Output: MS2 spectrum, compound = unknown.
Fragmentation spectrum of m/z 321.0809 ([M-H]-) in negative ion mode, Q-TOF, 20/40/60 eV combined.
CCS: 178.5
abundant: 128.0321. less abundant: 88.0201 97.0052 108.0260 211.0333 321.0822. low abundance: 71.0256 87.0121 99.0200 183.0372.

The [M-H]- assignment implies a neutral mass of 321.0809 + 1.0073 = 322.0882 Da.
formula_candidates=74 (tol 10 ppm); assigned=C14H12F2N4O3; error=+1.3 ppm; rdbe=10
Given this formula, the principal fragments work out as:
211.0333 C9H5F2N2O2-, loss of C5H6N2O
128.0321 C6H4F2N-, loss of C8H7N3O3
108.0260 C6H3FN-, loss of C8H8FN3O3
99.0200 C3H3N2O2-, loss of C11H8F2N2O
In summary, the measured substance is O=C(NCc1nc(C2CC2)no1)C(=O)Nc1cc(F)cc(F)c1, of composition C14H12F2N4O3.
